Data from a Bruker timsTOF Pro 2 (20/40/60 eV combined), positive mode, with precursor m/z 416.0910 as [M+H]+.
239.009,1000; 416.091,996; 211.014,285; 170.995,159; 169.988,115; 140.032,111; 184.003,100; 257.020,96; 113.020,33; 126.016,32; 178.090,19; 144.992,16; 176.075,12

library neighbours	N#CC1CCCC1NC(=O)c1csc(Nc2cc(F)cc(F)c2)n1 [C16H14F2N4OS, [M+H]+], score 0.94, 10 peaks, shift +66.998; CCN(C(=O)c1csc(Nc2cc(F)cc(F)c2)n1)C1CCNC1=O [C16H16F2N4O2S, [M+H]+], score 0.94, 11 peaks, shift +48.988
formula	C17H19F2N3O3S2
precursor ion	C17H20F2N3O3S2+
fragments	239.009 C10H5F2N2OS+
smiles	CS(=O)(=O)CC1CCN(C(=O)c2csc(Nc3cc(F)cc(F)c3)n2)CC1
